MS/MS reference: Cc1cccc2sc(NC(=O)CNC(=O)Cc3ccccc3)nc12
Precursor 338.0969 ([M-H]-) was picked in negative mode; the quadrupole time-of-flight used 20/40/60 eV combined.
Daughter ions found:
High (above 30% of base peak): m/z 220.0554 [C10H10N3OS-], 163.0336 [C8H7N2S-]
Mid (5-30%): m/z 338.0981 [C18H16N3O2S-], 148.0229 [C8H6NS-]
Low (below 5%): m/z 177.0491 [C9H9N2S-], 162.0260 [C8H6N2S-], 174.0560 [C10H8NO2-], 138.0385
CCS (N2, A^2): 185.0
